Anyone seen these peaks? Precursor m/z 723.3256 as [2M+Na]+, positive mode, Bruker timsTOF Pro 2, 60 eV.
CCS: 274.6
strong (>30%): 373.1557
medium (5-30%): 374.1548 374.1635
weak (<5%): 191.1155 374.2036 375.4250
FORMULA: C18H26N2O3S
SMILES: O=S(=O)(CCC(=O)N1CC(C)NC(C)C1)c1ccc2c(c1)CCC2
